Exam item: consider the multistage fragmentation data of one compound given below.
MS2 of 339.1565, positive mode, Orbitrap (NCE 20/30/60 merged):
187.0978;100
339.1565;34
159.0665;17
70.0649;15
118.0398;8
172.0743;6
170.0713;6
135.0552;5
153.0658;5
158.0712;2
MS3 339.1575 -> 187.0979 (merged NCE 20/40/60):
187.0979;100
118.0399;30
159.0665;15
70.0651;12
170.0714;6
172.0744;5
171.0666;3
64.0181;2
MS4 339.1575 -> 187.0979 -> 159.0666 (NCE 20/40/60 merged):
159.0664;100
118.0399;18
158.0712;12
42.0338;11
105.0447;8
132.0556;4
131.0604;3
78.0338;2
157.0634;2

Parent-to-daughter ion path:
C17H19N6O2+ -(C7H8N2O2)-> C10H11N4+ -(C2H4)-> C8H7N4+
ADDUCT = [M+H]+
FORMULA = C17H18N6O2
NAME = 4-((1-(7H-Pyrrolo[2,3-d]pyrimidin-4-yl)pyrrolidin-3-yl)oxy)-N-methylpicolinamide
SMILES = CNC(=O)c1cc(OC2CCN(c3ncnc4[nH]ccc34)C2)ccn1
